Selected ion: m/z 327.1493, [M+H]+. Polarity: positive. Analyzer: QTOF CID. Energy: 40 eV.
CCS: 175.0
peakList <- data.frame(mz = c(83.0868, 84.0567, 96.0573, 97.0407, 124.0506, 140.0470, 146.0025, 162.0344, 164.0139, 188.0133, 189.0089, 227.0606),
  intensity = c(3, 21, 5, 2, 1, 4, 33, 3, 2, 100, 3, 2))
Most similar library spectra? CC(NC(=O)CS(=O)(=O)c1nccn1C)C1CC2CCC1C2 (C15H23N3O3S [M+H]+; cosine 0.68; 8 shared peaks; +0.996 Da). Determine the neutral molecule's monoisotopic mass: 326.1413. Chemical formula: C14H22N4O3S. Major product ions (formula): 146.0025 C3H4N3O2S+; 96.0573 C4H6N3+; 84.0567 C3H6N3+; 83.0868 C6H11+. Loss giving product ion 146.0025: C11H19NO. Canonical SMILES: C1(n2c(C)nnc2S(=O)(=O)CC(=O)NC2CC2)CCCCC1.
